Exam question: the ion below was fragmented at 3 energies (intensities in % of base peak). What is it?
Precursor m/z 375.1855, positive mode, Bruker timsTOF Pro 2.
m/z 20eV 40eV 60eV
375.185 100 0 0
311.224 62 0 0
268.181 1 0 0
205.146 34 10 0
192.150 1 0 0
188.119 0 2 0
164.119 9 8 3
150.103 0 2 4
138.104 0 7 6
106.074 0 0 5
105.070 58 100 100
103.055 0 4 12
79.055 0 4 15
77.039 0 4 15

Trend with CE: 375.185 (C19H27N4O2S+) dominant early, 105.070 (C8H9+) dominant late.
adduct: [M+H]+
fragments: 205.146 C11H17N4+; 105.070 C8H9+; 103.055 C8H7+; 79.055 C6H7+; 77.039 C6H5+
formula: C19H26N4O2S
smiles: Cc1cccc(CS(=O)(=O)N2CCN(c3nccc(C(C)C)n3)CC2)c1
